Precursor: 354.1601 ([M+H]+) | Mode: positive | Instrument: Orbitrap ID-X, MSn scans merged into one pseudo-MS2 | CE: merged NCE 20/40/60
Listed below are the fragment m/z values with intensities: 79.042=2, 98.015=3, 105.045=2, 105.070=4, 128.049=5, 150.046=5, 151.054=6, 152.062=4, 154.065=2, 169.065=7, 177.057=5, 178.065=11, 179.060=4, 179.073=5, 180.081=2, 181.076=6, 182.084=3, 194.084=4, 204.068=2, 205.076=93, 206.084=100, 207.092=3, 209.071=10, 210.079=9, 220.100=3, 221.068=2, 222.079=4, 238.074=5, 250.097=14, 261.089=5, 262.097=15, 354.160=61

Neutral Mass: 353.1528
Precursor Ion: C23H20N3O+
Formula: C23H19N3O
Groups: amide; benzene ring; pyridine
Smiles: O=C(NCCc1ccccc1)c1cc(-c2cccnc2)nc2ccccc12
